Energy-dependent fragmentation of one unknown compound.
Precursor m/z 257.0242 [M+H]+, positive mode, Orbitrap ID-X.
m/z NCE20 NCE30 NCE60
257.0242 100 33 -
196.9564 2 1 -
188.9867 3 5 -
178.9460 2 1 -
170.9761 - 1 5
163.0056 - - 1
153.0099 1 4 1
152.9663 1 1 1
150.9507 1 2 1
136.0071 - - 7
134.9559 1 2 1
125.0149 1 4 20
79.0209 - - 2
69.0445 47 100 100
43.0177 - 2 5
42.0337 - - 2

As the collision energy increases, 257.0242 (C11H11Cl2N2O+) gives way to 69.0445 (C3H5N2+) as the dominant ion.
FORMULA	C11H10Cl2N2O
SMILES	OC(Cn1ccnc1)c1ccc(Cl)cc1Cl
